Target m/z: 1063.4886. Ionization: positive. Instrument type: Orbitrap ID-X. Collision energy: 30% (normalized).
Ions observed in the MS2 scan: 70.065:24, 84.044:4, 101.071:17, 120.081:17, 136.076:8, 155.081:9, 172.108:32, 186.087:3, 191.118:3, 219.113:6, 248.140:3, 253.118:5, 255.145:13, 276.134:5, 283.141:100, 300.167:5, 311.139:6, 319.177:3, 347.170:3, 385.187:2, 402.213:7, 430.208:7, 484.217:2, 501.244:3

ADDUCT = [M+H]+
FORMULA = C54H66N10O13
SMILES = CC(NC(=O)C(Cc1ccccc1)NC(=O)C(CCC(N)=O)NC(=O)CNC(=O)C1CCCN1C(=O)C(Cc1ccccc1)NC(=O)C(N)Cc1ccc(O)cc1)C(=O)NC(Cc1ccccc1)C(=O)NC(CO)C(=O)O
NAME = chemerin C-terminal peptide
